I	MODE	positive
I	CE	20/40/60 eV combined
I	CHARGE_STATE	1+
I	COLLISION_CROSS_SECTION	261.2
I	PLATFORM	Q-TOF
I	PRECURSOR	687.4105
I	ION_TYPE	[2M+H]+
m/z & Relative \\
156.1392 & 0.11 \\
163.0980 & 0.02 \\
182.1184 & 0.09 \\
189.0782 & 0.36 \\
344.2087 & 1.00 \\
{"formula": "C18H25N5O2", "fragments": "344.2087 C18H26N5O2+, 189.0782 C9H9N4O+, 182.1184 C10H16NO2+, 156.1392 C9H18NO+", "smiles": "Cc1nn(C)c2ncc(NC(=O)N3CCCC3C3CCOCC3)cc12"}
